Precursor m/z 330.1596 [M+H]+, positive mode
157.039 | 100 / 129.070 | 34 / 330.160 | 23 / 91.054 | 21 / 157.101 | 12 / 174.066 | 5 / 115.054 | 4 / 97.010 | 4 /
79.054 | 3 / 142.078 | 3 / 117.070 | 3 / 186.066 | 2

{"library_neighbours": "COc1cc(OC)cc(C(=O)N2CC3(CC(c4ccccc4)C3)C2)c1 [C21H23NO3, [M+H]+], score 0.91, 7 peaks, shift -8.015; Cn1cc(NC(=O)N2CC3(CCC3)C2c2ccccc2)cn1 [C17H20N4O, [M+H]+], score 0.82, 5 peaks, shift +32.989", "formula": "C21H19N3O", "precursor_ion": "C21H20N3O+", "smiles": "O=C(c1ccc2nccnc2c1)N1CC2(CC(c3ccccc3)C2)C1", "name": "6-{6-phenyl-2-azaspiro[3.3]heptane-2-carbonyl}quinoxaline", "instrument": "Orbitrap ID-X", "collision_energy": "30% (normalized)"}
